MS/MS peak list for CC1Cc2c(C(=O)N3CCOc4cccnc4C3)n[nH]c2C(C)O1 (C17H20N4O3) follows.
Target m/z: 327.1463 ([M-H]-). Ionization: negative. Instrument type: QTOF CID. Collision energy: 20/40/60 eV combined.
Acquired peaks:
Dominant (over 30%): 176.0830 [C9H10N3O-], 220.1093 [C11H14N3O2-]. Intermediate (5 to 30%): 107.0608 [C6H7N2-]. Minor (up to 5%): 327.1462 [C17H19N4O3-].
